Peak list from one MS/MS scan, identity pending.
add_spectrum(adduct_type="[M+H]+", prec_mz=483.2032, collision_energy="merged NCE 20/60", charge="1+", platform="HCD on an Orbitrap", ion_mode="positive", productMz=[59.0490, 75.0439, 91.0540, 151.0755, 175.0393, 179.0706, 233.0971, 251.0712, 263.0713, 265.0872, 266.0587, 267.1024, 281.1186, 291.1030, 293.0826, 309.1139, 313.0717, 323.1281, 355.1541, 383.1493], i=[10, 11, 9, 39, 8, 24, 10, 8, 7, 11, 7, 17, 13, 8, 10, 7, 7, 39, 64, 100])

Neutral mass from [M+H]+: 483.2032 - 1.0073 = 482.1959 Da.
Formula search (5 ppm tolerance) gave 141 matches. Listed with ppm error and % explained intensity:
C18H30ClF3N8S +0.9 ppm, 89%
C28H26N4O4 +1.1 ppm, 76%
C25H27FN4O5 -1.3 ppm, 98%
C27H30O8 +3.8 ppm, 100%
Candidate C27H30O8 preferred (+3.8 ppm, RDBE 13); candidates such as C25H27FN4O5 achieve the same coverage only with more heteroatom kinds.
Diagnostic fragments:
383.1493 C22H23O6+, loss of C5H8O2
355.1541 C21H23O5+, loss of C6H8O3
323.1281 C20H19O4+, loss of C7H12O4
281.1186 C18H17O3+, loss of C9H14O5
267.1024 C17H15O3+, loss of C10H16O5
179.0706 C10H11O3+, loss of C17H20O5
151.0755 C9H11O2+, loss of C18H20O6
Proposed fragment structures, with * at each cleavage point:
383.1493 *C1c2cc3c(c4c2C2(CO4)C(=O)C(OC)=C(OC)C=C2CC(C)C1C)OCO3
Origin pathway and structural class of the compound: Shikimates and Phenylpropanoids / Lignans / Dibenzocyclooctadienes lignans
Which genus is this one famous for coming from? Kadsura
Answer: Heteroclitin D; C27H30O8; CC=C(C)C(=O)OC1c2cc3c(c4c2C2(CO4)C(=O)C(OC)=C(OC)C=C2CC(C)C1C)OCO3
Exact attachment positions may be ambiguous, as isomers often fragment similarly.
